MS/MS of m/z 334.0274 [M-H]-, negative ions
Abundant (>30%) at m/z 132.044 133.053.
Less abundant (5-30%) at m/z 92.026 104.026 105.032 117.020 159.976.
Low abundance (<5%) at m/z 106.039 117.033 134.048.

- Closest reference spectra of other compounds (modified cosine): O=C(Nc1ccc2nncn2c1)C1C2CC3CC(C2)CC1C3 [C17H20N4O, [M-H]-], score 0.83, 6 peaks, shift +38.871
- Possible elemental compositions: C9H7F6N3O4 (+1.8 ppm), C14H11Cl2N5O (+1.8 ppm), C8H12ClF2N3O7 (+4.5 ppm), C14H10FN3O4S (-8.7 ppm), C7H16Cl2N5O4P (+8.9 ppm); 97 CHNOPSFCl formulas within 10 ppm
- Deduce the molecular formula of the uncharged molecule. C14H11Cl2N5O
- Can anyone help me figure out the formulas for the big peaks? 132.044 C8H6NO-; 117.020 C5HN4-; 106.039 C5H4N3-; 104.026 C5H2N3-
- Canonical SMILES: CN(CC(=O)Nc1ccc(Cl)c(Cl)c1)c1nccnc1C#N
- Exam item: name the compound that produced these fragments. 2-[(3-cyanopyrazin-2-yl)(methyl)amino]-N-(3,4-dichlorophenyl)acetamide
- Instrument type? Bruker timsTOF Pro 2
- CE: 60 eV
- CCS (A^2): 175.8
